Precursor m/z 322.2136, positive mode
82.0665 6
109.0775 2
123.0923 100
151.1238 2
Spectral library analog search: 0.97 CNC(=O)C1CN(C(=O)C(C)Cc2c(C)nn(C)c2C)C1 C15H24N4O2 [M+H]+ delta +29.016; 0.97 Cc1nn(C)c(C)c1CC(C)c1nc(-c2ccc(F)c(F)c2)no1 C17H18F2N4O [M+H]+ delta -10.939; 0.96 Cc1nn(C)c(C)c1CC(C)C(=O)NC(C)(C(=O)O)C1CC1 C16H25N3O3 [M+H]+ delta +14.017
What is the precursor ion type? [M+H]+
Elemental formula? C17H27N3O3
Elucidated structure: Cc1nn(C)c(C)c1CC(C)C(=O)N(CC(C)C(=O)O)C1CC1
Instrument: Bruker timsTOF Pro 2
Which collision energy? 60 eV
CCS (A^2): 169.3
